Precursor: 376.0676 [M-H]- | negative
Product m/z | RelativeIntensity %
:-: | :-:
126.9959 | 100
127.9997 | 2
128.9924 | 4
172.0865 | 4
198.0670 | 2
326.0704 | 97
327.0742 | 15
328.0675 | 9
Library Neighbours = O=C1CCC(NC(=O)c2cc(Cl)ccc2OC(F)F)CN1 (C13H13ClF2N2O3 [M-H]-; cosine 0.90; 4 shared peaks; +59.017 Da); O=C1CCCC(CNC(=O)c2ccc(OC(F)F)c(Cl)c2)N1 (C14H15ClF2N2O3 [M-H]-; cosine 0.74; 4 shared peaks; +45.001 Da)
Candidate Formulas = C18H14ClF2N3O2 (+1.6 ppm), C11H21Cl2N3O7 (-2.1 ppm), C23H17Cl2N (+2.8 ppm), C16H10F3N5O3 (+3.5 ppm); 145 CHNOPSFCl formulas within 10 ppm
Formula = C18H14ClF2N3O2
Smiles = Cc1cn(-c2ccccc2)nc1NC(=O)c1cc(Cl)ccc1OC(F)F
Instrument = Bruker timsTOF Pro 2
Collision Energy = 40 eV
Ccs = 187.8
